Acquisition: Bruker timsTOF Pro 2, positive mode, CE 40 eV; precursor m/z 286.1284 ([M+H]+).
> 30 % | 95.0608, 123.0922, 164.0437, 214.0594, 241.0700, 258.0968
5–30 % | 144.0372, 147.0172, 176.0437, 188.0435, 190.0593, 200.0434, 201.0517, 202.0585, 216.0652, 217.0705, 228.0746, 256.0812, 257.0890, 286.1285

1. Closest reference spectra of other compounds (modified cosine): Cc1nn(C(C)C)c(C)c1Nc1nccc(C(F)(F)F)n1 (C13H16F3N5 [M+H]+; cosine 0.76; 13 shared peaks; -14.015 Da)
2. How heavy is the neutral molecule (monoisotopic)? 285.1201
3. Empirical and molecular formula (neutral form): C12H14F3N5
4. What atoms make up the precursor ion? C12H15F3N5+
5. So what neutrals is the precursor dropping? C2H4 (ethylene) to 258.0968
6. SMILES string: CCn1nc(C)c(Nc2nccc(C(F)(F)F)n2)c1C
7. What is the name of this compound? N-(1-ethyl-3,5-dimethyl-1H-pyrazol-4-yl)-4-(trifluoromethyl)pyrimidin-2-amine
